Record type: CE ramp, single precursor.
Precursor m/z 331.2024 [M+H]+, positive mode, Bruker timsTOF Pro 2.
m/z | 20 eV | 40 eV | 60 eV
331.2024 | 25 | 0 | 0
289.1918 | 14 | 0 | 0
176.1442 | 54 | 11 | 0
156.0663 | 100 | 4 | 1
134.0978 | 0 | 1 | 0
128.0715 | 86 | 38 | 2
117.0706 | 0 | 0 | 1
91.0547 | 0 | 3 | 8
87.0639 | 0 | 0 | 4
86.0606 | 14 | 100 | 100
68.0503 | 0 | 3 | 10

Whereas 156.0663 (C7H10NO3+) is the most intense fragment under gentle conditions, 86.0606 (C4H8NO+) prevails under harsh ones.
1. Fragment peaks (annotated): 289.1918 C17H25N2O2+, 176.1442 C12H18N+, 156.0663 C7H10NO3+, 128.0715 C6H10NO2+, 86.0606 C4H8NO+
2. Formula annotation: C19H26N2O3
3. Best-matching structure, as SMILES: CC(=O)N1CC(O)CC1C(=O)N1CC(c2ccccc2)(C(C)C)C1
